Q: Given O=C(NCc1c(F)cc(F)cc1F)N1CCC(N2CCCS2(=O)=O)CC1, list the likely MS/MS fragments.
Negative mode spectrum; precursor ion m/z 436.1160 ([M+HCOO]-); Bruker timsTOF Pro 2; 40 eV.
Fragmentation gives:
```text
370.106(34)
370.100(11)
288.140(7)
228.092(8)
228.083(30)
227.022(6)
189.022(3)
174.062(6)
174.058(5)
167.020(5)
131.012(30) = C6H2F3-
120.012(100) = C3H6NO2S-
91.981(12) = CH2NO2S-
90.986(71) = C2H3O2S-
```
